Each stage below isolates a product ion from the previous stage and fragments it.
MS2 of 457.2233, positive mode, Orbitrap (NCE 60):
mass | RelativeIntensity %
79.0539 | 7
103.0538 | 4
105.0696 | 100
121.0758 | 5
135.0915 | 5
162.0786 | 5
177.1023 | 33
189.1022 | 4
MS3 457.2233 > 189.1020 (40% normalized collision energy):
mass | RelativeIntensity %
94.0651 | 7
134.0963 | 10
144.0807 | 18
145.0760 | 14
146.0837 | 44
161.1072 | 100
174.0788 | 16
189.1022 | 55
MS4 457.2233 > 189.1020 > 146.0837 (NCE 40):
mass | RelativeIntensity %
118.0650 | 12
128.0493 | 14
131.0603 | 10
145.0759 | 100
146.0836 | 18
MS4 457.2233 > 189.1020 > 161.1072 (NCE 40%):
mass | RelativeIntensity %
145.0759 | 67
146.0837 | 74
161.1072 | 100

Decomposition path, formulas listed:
C27H29N4O3+ -(C16H16N2O2)-> C11H13N2O+ -(C2H3O)-> C9H10N2+
C27H29N4O3+ -(C16H16N2O2)-> C11H13N2O+ -(CO)-> C10H13N2+
Adduct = [M+H]+
Formula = C27H28N4O3
Smiles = Cc1ccc(CNC(=O)c2cccc(CNC(=O)Nc3ccc4c(c3)CCC(=O)N4C)c2)cc1
